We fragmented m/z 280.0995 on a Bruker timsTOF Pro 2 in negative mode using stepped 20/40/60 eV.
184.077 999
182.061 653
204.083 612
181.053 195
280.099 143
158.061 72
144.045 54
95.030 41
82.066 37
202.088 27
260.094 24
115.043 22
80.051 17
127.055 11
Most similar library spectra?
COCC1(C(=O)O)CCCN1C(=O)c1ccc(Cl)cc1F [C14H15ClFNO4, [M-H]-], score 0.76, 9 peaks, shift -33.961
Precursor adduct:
[M-H]-
Exact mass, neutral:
281.1063
Formula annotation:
C14H16FNO4
How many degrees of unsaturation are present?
7
Compound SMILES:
O(C)CC1(C(=O)O)CCCN1C(=O)c1ccccc1F
